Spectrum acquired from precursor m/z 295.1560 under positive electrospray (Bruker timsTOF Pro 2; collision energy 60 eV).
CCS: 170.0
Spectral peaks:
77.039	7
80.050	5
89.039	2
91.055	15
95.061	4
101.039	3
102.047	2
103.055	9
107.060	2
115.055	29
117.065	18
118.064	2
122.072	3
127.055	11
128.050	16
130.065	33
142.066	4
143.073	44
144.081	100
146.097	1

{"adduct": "[M+H]+", "formula": "C17H18N4O", "groups": "amide, benzene ring, indole, pyrazole", "smiles": "Cc1cc2ccccc2n1CC(=O)N1CCc2[nH]ncc2C1", "name": "2-(2-methyl-1H-indol-1-yl)-1-{1H,4H,5H,6H,7H-pyrazolo[4,3-c]pyridin-5-yl}ethan-1-one"}
